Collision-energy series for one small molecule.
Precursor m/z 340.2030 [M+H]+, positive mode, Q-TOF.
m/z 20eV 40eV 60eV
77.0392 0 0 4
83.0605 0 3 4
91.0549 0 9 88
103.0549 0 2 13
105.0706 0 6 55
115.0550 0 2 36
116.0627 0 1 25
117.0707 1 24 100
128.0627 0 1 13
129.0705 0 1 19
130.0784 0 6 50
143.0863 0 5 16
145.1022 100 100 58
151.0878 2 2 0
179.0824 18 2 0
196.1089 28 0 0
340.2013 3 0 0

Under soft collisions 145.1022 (C11H13+) leads; under hard collisions 117.0707 (C9H9+) leads.
{"fragments": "196.1089 C9H14N3O2+; 179.0824 C9H11N2O2+; 145.1022 C11H13+; 143.0863 C11H11+; 130.0784 C10H10+; 129.0705 C10H9+; 128.0627 C10H8+; 117.0707 C9H9+", "formula": "C20H25N3O2", "smiles": "O=C(CCCc1nc(C2CC2)no1)NC1CCCCc2ccccc21", "name": "4-(3-cyclopropyl-1,2,4-oxadiazol-5-yl)-N-{6,7,8,9-tetrahydro-5H-benzo[7]annulen-5-yl}butanamide"}
